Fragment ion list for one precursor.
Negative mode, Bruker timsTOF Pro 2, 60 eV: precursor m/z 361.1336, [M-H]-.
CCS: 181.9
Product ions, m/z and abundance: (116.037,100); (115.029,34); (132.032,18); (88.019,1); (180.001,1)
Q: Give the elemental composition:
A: C17H22N4O3S
Q: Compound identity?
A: N-cyclopropyl-N-[(1-{1H-pyrrolo[2,3-b]pyridine-3-sulfonyl}pyrrolidin-2-yl)methyl]acetamide
Q: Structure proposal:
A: CC(=O)N(CC1CCCN1S(=O)(=O)c1c[nH]c2ncccc12)C1CC1
